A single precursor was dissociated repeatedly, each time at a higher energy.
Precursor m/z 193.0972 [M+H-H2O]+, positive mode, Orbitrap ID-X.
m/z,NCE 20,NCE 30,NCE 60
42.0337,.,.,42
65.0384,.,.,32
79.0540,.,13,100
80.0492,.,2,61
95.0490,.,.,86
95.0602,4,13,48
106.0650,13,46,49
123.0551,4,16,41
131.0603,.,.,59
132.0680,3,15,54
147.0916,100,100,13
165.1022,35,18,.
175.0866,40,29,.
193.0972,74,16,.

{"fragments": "175.0866 C10H11N2O+; 165.1022 C9H13N2O+; 147.0916 C9H11N2+; 132.0680 C8H8N2+; 131.0603 C8H7N2+; 123.0551 C6H7N2O+; 106.0650 C7H8N+; 95.0602 C5H7N2+", "formula": "C10H14N2O3", "smiles": "Cn1cc(C(=O)O)c(C2CCOCC2)n1", "name": "1-methyl-3-(oxan-4-yl)-1H-pyrazole-4-carboxylic acid"}
